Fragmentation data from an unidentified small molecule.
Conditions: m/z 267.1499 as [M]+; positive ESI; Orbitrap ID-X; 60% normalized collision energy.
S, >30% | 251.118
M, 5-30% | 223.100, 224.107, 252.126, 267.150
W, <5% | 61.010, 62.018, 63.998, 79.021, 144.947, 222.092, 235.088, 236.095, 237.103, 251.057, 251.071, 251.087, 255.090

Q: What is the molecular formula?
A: C17H19N2O+
Q: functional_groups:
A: aniline nitrogen, benzene ring
Q: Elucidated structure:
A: CN(C)c1ccc2cc3ccc(=[N+](C)C)cc-3oc2c1
Q: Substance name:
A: 3,6-bis(dimethylamino)xanthylium
